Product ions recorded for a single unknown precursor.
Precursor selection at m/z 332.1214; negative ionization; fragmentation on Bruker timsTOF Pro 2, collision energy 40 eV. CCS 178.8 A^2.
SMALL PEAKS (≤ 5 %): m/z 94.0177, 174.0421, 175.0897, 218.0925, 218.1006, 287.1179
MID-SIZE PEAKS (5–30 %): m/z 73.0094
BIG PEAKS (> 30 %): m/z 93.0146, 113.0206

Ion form [M-H]-; neutral M computed as 332.1214 + 1.0073 = 333.1287.
55 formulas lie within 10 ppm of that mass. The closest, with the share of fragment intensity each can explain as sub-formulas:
C17H17F2N3O2 -0.6 ppm, 100%
C12H18ClF2N7 +1.9 ppm, 100%
C10H17F2N9S -2.7 ppm, 100%
Coverage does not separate C17H17F2N3O2 from C12H18ClF2N7; the formula is C17H17F2N3O2 (-0.6 ppm, RDBE 10).
My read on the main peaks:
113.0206 C6H3F2-, loss of C11H13N3O2
93.0146 C6H2F-, loss of C11H14FN3O2
Note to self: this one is CN(C)Cc1ccc(C(N)=O)cc1NC(=O)c1cc(F)ccc1F, C17H17F2N3O2.
